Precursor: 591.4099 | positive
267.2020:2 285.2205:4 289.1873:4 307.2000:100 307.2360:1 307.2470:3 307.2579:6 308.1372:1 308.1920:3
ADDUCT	[2M+Na]+
FORMULA	C15H28N2O3
FRAGMENTS	307.2000 C15H28N2NaO3+
INSTRUMENT	Bruker timsTOF Pro 2
COLLISION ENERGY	60 eV
CCS	243.0
